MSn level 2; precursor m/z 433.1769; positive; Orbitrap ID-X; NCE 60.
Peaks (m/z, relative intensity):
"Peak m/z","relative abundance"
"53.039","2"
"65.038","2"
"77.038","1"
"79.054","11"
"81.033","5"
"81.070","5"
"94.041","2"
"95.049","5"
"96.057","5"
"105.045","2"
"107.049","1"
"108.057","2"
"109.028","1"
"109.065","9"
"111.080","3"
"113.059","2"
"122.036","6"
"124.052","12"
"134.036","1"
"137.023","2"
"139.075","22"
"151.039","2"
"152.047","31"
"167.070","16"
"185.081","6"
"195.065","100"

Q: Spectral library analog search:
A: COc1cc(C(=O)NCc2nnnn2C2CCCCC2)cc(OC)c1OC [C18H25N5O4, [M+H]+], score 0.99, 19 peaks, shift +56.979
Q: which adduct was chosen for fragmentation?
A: [M+H]+
Q: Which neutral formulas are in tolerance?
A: C22H25FN2O6 (-0.1 ppm), C11H30ClN10O2PS (-0.9 ppm), C17H26ClF5N4O (-4.4 ppm); 93 CHNOPSFCl formulas within 5 ppm
Q: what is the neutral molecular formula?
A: C22H25FN2O6
Q: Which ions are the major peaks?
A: 195.065 C10H11O4+, 167.070 C9H11O3+, 152.047 C8H8O3+, 139.075 C8H11O2+, 124.052 C7H8O2+, 122.036 C7H6O2+, 109.065 C7H9O+, 79.054 C6H7+
Q: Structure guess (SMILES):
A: COc1cc(C(=O)OCC(=O)N2CCN(c3ccccc3F)CC2)cc(OC)c1OC
Q: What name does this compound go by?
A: 2-[4-(2-FLUOROPHENYL)PIPERAZIN-1-YL]-2-OXOETHYL 3,4,5-TRIMETHOXYBENZOATE
